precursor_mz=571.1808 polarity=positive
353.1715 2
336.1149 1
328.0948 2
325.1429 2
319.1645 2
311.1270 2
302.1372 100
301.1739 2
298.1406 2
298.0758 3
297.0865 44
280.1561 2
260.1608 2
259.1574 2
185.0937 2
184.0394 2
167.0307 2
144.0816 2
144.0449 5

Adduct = [2M+Na]+
Neutral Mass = 274.0954
Formula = C14H14N2O4
Fragments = 144.0449 C9H6NO+
Smiles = C1COCC(C(=O)O)N1C(=O)c1ccc2[nH]ccc2c1
Instrument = Bruker timsTOF Pro 2
Collision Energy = stepped 20/40/60 eV
Ccs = 284.9
